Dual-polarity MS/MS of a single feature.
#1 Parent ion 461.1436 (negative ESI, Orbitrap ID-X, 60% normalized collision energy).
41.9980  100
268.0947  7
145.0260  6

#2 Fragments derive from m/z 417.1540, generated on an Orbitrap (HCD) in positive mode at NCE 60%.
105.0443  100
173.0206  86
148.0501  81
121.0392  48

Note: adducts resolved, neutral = 416.1454 from 461.1436 as [M+HCOO]-; 416.1467 from 417.1540 as [M+H]+.
{"formula": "C21H19F3N4O2", "fragments": "from the [M+HCOO]- precursor, 41.9980 CNO-", "smiles": "O=C(NC1(c2nc(-c3ccncc3)no2)CCCCC1)c1ccc(C(F)(F)F)cc1", "name": "N-{1-[3-(pyridin-4-yl)-1,2,4-oxadiazol-5-yl]cyclohexyl}-4-(trifluoromethyl)benzamide"}
